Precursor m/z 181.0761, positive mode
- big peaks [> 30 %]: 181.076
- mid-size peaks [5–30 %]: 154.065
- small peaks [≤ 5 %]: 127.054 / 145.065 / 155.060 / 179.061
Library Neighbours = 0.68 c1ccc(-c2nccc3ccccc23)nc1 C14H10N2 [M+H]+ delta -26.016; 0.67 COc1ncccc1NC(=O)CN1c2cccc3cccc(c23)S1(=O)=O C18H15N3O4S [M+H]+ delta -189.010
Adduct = [M+H]+
Formula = C12H8N2
Precursor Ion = C12H9N2+
Groups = benzene ring, pyridine
Smiles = c1cnc2c(c1)ccc1cccnc12
Name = 1,10-phenanthroline
Instrument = Orbitrap ID-X
Collision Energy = NCE 60%
